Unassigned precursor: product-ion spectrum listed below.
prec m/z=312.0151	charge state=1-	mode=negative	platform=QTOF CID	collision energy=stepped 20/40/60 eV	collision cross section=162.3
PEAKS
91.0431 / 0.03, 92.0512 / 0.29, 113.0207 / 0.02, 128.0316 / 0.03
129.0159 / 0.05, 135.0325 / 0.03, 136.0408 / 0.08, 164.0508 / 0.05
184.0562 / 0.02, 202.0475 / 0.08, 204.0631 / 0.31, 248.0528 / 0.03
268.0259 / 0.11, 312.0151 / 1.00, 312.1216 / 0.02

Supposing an [M-H]- ion, M works out to 312.0151 + 1.0073 = 313.0224 Da.
We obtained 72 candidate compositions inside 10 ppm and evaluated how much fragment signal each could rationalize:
C13H9F2NO4S +1.1 ppm, 100%
C8H13ClN3O6P -2.2 ppm, 96%
C9H14ClFN3O2PS +2.2 ppm, 98%
C10H10F3NO5S -2.6 ppm, 94%
The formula C13H9F2NO4S best accounts for the observed fragments, at +1.1 ppm and RDBE 9.
Major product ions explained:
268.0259 C12H8F2NO2S-, loss of carbon dioxide (CO2)
136.0408 C7H6NO2-, loss of C6H2F2O2S
135.0325 C7H5NO2-, loss of C6H3F2O2S
91.0431 C6H5N-, loss of C7H3F2O4S
Substructures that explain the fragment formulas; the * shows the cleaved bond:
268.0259 *c1ccc(NS(=O)(=O)c2cc(F)cc(F)c2)cc1
136.0408 *Nc1ccc(C(=O)O)cc1
135.0325 *Nc1ccc(C(=O)O)cc1
91.0431 *Nc1ccc(*)cc1
Answer: 4-(3,5-difluorobenzenesulfonamido)benzoic acid; C13H9F2NO4S; O=C(O)c1ccc(NS(=O)(=O)c2cc(F)cc(F)c2)cc1
